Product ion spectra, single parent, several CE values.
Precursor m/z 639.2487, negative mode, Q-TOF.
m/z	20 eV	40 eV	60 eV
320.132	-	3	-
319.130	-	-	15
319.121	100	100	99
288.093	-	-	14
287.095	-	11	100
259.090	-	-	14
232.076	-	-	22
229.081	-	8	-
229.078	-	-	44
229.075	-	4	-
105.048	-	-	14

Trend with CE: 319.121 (C15H16FN4O3-) dominant early, 287.095 (C14H12FN4O2-) dominant late.
Adduct	[2M-H]-
Formula	C15H17FN4O3
Smiles	COC1CN(C(=O)c2ccc(CO)c(F)c2)CC1c1c[nH]nn1
